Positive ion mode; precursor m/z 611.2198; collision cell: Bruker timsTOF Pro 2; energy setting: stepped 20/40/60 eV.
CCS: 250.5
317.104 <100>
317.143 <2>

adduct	[2M+Na]+
neutral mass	294.1150
formula	C13H18N4O2S
